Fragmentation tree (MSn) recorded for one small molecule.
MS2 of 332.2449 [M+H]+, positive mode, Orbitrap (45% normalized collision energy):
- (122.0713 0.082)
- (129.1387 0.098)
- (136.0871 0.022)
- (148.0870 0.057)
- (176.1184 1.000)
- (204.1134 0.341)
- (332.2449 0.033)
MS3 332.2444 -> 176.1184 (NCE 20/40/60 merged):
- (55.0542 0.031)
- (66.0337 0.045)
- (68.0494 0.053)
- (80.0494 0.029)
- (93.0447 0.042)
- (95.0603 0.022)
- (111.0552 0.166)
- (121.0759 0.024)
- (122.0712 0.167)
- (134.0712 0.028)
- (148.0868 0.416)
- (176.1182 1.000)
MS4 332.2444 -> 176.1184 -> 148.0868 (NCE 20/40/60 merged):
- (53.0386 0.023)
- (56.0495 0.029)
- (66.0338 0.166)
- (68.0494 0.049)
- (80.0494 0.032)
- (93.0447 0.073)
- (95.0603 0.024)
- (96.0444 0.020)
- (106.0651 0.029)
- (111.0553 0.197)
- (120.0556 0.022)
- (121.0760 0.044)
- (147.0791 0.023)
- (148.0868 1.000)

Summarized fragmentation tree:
C18H30N5O+ -(C8H16N2O)-> C10H14N3+ -(C2H4)-> C8H10N3+
- Which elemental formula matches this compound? C18H29N5O
- What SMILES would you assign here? CCCN1CCN(C(=O)C2CCCN(c3nccc(C)n3)C2)CC1
- Substance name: 4-METHYL-2-[3-(4-PROPYLPIPERAZINE-1-CARBONYL)PIPERIDIN-1-YL]PYRIMIDINE
